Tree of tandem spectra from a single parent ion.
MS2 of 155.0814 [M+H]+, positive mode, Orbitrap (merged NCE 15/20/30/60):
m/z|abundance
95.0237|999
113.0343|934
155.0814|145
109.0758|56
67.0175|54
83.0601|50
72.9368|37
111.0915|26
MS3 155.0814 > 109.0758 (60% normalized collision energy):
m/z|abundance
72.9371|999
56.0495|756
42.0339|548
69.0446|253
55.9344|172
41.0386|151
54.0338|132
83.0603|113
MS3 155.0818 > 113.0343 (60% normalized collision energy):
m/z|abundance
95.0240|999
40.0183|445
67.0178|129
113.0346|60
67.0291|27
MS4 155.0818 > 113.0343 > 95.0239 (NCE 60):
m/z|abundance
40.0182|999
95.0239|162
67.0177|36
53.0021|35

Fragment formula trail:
C7H11N2O2+ -(CH2O2)-> C6H9N2+
C7H11N2O2+ -(C3H6)-> C4H5N2O2+ -(H2O)-> C4H3N2O+
Question: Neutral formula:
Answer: C7H10N2O2
Question: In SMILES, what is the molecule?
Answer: CC(C)n1nccc1C(=O)O
